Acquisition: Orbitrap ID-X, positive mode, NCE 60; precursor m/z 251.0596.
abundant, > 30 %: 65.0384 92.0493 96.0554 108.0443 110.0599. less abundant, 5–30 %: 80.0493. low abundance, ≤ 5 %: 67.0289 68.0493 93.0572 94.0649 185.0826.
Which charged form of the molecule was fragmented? [M+H]+
Determine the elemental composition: C10H10N4O2S
Write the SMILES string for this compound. Nc1ccc(S(=O)(=O)Nc2ncccn2)cc1
Compound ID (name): sulfadiazine
